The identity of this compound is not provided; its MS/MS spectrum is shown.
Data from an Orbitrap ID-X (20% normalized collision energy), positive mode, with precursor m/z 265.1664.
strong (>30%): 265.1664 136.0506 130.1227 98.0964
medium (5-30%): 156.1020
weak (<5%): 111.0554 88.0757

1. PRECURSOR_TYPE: [M+H]+
2. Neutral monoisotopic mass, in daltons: 264.1586
3. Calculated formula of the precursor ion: C13H21N4O2+
4. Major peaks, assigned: 136.0506 C6H6N3O+, 130.1227 C7H16NO+, 98.0964 C6H12N+
5. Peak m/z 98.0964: C6H12N+
6. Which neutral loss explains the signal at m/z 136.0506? C7H15NO
7. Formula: C13H20N4O2
8. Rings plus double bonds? 6
9. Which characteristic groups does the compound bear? methoxy; urea; piperidine
10. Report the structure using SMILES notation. C(=O)(Nc1ccnnc1C)N1CCCC(C)(OC)C1
